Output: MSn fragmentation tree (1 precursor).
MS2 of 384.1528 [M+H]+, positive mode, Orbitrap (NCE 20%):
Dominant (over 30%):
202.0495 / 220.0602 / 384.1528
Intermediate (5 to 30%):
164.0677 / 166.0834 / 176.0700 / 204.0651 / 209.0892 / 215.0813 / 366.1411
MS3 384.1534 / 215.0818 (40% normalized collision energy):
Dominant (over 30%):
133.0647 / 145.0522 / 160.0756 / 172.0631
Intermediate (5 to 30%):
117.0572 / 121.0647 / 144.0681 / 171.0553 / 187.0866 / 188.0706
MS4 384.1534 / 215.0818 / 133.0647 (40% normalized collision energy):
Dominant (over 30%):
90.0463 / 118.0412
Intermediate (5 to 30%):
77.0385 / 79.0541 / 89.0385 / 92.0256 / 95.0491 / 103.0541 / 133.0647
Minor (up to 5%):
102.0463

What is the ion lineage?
C18H21F3N3O3+, minus C6H10F3NO gives C12H11N2O2+
FORMULA	C18H20F3N3O3
SMILES	COc1ccc(-c2ocnc2C(=O)NCC2CCN(CC(F)(F)F)C2)cc1
